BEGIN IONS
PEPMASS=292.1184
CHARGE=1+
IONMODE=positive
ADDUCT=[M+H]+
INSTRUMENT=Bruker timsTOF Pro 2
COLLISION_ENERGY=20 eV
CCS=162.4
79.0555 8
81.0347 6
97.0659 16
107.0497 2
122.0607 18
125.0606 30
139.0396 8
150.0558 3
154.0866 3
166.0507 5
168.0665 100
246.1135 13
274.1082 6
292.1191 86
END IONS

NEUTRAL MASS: 291.1107
FRAGMENTS: 246.1135 C14H16NO3+, 168.0665 C8H10NO3+, 125.0606 C7H9O2+, 122.0607 C7H8NO+, 97.0659 C6H9O+
NEUTRAL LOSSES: CH2O2 (formic acid (or H2O + CO)) to 246.1135
FORMULA: C15H17NO5
SMILES: O=C(C1CC2CCC1O2)N1CCc2occc2C1C(=O)O
